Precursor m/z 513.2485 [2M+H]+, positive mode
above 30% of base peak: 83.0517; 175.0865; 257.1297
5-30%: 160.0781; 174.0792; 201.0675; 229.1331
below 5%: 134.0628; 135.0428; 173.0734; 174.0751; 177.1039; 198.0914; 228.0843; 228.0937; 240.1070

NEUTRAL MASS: 256.1212
FORMULA: C15H16N2O2
FRAGMENTS: 257.1297 C15H17N2O2+, 201.0675 C11H9N2O2+, 83.0517 C5H7O+
SMILES: CC1CC1C(=O)Nc1cccc2c(=O)n(C)ccc12
INSTRUMENT: Bruker timsTOF Pro 2
COLLISION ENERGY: 60 eV
CCS: 216.0
